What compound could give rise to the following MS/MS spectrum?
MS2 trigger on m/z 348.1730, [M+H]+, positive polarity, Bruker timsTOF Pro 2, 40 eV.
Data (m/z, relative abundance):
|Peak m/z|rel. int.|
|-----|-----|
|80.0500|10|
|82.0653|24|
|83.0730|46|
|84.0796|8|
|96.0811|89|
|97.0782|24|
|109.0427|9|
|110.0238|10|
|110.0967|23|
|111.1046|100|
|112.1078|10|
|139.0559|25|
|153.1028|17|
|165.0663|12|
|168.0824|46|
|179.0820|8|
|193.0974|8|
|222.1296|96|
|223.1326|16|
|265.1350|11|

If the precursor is [M+H]+, then M = 348.1730 - 1.0073 = 347.1657 Da.
51 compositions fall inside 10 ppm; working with C18H22FN3O3 (+3.5 ppm; RDBE 9).
Can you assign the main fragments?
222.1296 C13H17FNO+, loss of C5H6N2O2
168.0824 C9H11FNO+, loss of C9H12N2O2
111.1046 C7H13N+, loss of C11H10FN2O3
96.0811 C6H10N+, loss of C12H13FN2O3
83.0730 C5H9N+, loss of C13H14FN2O3
Explained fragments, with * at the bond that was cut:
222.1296 *C1CCN(CCOc2ccc(F)cc2)CC1
111.1046 *CCN1CCC(*)CC1
96.0811 *CN1CCC(*)CC1
83.0730 *C1CCN(*)CC1
The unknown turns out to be N-{1-[2-(4-fluorophenoxy)ethyl]piperidin-4-yl}-5-methyl-1,2-oxazole-3-carboxamide; its formula is C18H22FN3O3 and its SMILES is Cc1cc(C(=O)NC2CCN(CCOc3ccc(F)cc3)CC2)no1.
